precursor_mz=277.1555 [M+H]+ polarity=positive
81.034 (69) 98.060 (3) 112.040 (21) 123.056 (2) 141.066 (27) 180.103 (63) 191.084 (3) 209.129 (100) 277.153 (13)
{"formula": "C15H20N2O3", "fragments": "209.129 C11H17N2O2+; 180.103 C10H14NO2+; 141.066 C6H9N2O2+; 112.040 C5H6NO2+; 98.060 C5H8NO+; 81.034 C5H5O+", "smiles": "O=C(NC1CCCC1)C1CC(=O)N(Cc2ccco2)C1", "name": "N-cyclopentyl-1-[(furan-2-yl)methyl]-5-oxopyrrolidine-3-carboxamide", "instrument": "Bruker timsTOF Pro 2", "collision_energy": "20 eV", "ccs": "168.9"}
